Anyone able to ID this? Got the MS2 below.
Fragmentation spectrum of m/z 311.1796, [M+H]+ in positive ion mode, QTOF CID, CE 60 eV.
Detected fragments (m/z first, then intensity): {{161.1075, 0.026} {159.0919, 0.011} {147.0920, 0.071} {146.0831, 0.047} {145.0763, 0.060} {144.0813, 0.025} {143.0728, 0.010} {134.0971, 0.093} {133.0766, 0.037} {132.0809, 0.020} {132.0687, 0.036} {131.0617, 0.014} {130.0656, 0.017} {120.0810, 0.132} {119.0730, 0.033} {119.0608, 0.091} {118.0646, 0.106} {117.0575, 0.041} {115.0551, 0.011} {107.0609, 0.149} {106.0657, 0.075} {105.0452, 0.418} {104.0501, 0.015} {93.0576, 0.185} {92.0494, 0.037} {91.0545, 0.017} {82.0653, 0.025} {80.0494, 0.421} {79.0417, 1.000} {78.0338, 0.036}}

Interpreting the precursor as [M+H]+ gives M = 311.1796 - 1.0073, i.e. 310.1723 Da.
25 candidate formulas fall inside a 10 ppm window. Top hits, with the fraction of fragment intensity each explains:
C14H20F2N6 +1.8 ppm, 89%
C16H26N2O2S +2.7 ppm, 89%
C13H22N6O3 -9.7 ppm, 89%
Equal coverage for C16H26N2O2S and C14H20F2N6 in the MS/MS; the formula we report is C16H26N2O2S (+2.7 ppm, RDBE 5).
Candidate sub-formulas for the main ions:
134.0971 C9H12N+, loss of C7H15NO2S
120.0810 C8H10N+, loss of C8H17NO2S
119.0608 C7H7N2+, loss of C9H20O2S
118.0646 C8H8N+, loss of C8H19NO2S
107.0609 C6H7N2+, loss of C10H20O2S
105.0452 C6H5N2+, loss of C10H22O2S
93.0576 C6H7N+, loss of C10H20NO2S
80.0494 C5H6N+, loss of C11H21NO2S
79.0417 C5H5N+, loss of C11H22NO2S
Fragment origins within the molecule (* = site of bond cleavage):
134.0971 *C(c1ccncc1)C(*)(C)C
93.0576 *C(*)c1ccncc1
80.0494 *c1ccncc1
79.0417 *c1ccncc1
It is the C16H26N2O2S compound drawn as CCC(CC)CS(=O)(=O)N1CC(C)(C)C1c1ccncc1.
